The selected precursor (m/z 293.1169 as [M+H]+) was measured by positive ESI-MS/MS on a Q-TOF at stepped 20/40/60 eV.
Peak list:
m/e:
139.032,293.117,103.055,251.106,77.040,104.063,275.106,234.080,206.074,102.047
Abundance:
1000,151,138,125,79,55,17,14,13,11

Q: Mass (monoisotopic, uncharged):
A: 292.1091
Q: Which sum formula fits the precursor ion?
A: C14H18ClN4O+
Q: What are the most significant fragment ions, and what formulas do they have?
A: 251.106 C12H16ClN4+, 139.032 C8H8Cl+, 103.055 C8H7+
Q: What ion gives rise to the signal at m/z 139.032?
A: C8H8Cl+
Q: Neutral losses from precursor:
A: C2H2O (ketene) to 251.106
Q: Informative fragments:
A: 77.040 = phenyl
Q: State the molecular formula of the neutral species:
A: C14H17ClN4O
Q: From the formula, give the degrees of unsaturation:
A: 8
Q: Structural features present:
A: amide; benzene ring; aryl chloride
Q: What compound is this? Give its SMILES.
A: CC(=O)NCCc1cn(Cc2ccc(Cl)c(C)c2)nn1
